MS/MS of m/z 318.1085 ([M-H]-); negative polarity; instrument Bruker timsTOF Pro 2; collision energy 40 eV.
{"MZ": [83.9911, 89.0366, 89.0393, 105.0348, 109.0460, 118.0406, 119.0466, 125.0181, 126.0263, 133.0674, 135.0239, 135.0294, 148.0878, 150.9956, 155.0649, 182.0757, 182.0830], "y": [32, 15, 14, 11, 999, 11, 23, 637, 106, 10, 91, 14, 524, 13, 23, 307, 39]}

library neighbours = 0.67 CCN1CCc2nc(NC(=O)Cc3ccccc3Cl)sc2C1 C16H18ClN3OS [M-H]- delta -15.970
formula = C16H18FN3OS
fragments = 182.0757 C8H12N3S-; 125.0181 C5H5N2S-; 109.0460 C7H6F-; 83.9911 C3H2NS-
smiles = CCN1CCc2nc(NC(=O)Cc3cccc(F)c3)sc2C1
